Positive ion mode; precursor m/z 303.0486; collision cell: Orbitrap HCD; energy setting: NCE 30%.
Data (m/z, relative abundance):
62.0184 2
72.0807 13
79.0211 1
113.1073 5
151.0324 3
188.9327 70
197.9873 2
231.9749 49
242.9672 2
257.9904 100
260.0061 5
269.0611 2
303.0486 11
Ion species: [M+H]+
Formula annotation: C13H16Cl2N2S
Proposed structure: CCN1CCN(C(=S)c2ccc(Cl)c(Cl)c2)CC1
